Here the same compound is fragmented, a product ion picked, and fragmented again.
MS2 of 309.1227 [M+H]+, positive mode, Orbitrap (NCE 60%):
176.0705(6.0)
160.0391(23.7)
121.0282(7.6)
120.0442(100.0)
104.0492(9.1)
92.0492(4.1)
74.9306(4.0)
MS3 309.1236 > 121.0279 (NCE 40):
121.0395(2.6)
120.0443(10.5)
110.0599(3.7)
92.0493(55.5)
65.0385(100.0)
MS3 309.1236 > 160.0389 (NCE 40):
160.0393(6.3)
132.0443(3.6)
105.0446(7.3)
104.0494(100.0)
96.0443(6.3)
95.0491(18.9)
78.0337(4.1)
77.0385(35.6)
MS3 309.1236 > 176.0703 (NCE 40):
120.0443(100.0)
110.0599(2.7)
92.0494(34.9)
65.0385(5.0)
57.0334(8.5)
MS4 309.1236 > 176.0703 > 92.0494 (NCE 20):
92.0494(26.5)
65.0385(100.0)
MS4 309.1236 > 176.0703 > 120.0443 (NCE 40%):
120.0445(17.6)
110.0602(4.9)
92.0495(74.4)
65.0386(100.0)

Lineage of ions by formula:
C18H17N2O3+ -(C9H11NO)-> C9H6NO2+
1. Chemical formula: C18H16N2O3
2. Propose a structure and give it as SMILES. c1cc(-c2nc3c(C)cccc3c(=O)o2)ccc1NC(=O)CC
